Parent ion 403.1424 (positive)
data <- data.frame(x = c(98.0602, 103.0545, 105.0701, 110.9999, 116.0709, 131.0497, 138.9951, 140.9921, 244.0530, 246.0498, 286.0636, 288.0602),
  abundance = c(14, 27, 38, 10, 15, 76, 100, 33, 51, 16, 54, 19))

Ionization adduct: [M+H]+
Neutral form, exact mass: 402.1346
Based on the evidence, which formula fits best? C21H23ClN2O4
For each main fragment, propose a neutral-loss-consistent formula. 286.0636 C16H13ClNO2+, 244.0530 C14H11ClNO+, 138.9951 C7H4ClO+, 131.0497 C9H7O+, 105.0701 C8H9+
Structure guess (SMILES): CC(C)C(NC(=O)CC(NC(=O)c1ccccc1Cl)c1ccccc1)C(=O)O
Instrument: Bruker timsTOF Pro 2
CE: 20/40/60 eV combined
Collision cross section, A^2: 199.7
